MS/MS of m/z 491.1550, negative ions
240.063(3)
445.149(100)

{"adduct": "[M+HCOO]-", "candidate_formulas": "C22H21F3N4O3 (+0.5 ppm), C17H33ClFN2O4PS (-0.7 ppm), C18H35ClO6S2 (+1.0 ppm), C17H35O7PS2 (+1.4 ppm), C27H27ClN2S (-3.5 ppm); 120 CHNOPSFCl formulas within 5 ppm", "formula": "C22H21F3N4O3", "fragments": "445.149 C22H20F3N4O3-", "neutral_losses": "CH2O2 (formic acid from the adduct) to 445.149", "groups": "amide; methoxy; benzene ring; piperidine; furan; trifluoromethyl", "smiles": "COc1ccc(C(F)(F)F)cc1NC(=O)C1CCCN(c2ccc(-c3ccco3)nn2)C1", "instrument": "Orbitrap ID-X", "collision_energy": "20% (normalized)"}
